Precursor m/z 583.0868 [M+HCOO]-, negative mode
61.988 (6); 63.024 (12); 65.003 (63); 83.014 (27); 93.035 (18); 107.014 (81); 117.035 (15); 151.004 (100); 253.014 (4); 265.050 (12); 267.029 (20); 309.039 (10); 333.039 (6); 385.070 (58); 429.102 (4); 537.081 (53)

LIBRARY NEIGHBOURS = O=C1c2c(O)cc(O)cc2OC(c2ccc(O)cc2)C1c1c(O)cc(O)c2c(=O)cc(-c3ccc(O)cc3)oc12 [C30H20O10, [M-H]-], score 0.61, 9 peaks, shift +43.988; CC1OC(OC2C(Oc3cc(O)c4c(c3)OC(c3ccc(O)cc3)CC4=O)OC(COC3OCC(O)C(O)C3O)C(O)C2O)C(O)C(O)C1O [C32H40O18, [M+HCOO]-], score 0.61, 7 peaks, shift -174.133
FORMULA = C30H18O10
FRAGMENTS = 537.081 C30H17O10-; 385.070 C23H13O6-; 151.004 C7H3O4-
CLASS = Flavonoids / Biflavonoids and polyflavonoids
NP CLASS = Shikimates and Phenylpropanoids / Flavonoids
SMILES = O=c1c(-c2c(O)cc(O)c3c(=O)cc(-c4ccc(O)cc4)oc23)c(-c2ccc(O)cc2)oc2cc(O)cc(O)c12
NAME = 3,8'-Biapigenin
INSTRUMENT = Orbitrap ID-X
COLLISION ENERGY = NCE 15/20/60 merged
